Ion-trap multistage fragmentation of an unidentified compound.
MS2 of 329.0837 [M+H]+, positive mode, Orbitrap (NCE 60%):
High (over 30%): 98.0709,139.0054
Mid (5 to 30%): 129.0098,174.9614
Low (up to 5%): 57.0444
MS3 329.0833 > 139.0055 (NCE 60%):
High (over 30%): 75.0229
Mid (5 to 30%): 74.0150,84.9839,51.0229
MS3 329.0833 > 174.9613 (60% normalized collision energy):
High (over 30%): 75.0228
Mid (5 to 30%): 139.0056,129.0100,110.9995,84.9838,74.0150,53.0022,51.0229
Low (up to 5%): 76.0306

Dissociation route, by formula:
C13H18ClN4O2S+ -(C7H14N4)-> C6H4ClO2S+
- What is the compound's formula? C13H17ClN4O2S
- Please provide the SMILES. Cc1nc(C)n(C(C)CNS(=O)(=O)c2ccc(Cl)cc2)n1
